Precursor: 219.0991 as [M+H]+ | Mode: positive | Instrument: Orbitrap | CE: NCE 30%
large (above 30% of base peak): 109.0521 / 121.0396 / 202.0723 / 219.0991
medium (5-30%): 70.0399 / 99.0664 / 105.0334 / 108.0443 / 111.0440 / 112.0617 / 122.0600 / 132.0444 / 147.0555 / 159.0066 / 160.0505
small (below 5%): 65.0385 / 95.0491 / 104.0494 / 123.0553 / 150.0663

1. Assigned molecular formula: C9H10N6O
2. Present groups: phenol, aniline nitrogen, benzene ring, pyrazole
3. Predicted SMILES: Nc1n[nH]c(N)c1N=Nc1ccc(O)cc1
